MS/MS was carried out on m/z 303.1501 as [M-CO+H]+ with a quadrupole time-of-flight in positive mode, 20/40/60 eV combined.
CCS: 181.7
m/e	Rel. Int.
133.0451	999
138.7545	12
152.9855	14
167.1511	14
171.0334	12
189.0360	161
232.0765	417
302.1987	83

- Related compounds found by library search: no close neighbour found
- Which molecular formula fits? C18H19FN2O3
- Fragmentation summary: 232.0765 C13H11FNO2+; 189.0360 C11H6FO2+; 133.0451 C9H6F+
- Groups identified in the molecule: amide, lactam, benzene ring, piperazine, furan, aryl fluoride
- What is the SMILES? CCCC1C(=O)NCCN1C(=O)c1ccc(-c2ccc(F)cc2)o1
- Compound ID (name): 4-[5-(4-fluorophenyl)furan-2-carbonyl]-3-propylpiperazin-2-one
